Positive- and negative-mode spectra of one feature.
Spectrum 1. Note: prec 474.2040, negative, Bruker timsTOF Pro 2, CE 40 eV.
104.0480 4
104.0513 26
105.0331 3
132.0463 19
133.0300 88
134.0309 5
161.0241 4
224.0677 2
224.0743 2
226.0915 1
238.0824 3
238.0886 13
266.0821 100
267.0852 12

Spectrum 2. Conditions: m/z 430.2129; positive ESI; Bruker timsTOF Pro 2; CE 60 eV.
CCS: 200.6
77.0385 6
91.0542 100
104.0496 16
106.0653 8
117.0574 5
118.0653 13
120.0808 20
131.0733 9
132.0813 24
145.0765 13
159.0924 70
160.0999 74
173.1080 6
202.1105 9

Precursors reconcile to 429.2058 from 474.2040 as [M+HCOO]-, 429.2056 from 430.2129 as [M+H]+.
{"formula": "C26H27N3O3", "fragments": "from the [M+HCOO]- precursor, 266.0821 C16H12NO3-, 238.0886 C15H12NO2-, 133.0300 C8H5O2-, 132.0463 C8H6NO-, 104.0513 C7H6N-", "smiles": "O=C(NCc1ccccc1)c1cccc(OCC(=O)N2CCN(c3ccccc3)CC2)c1"}
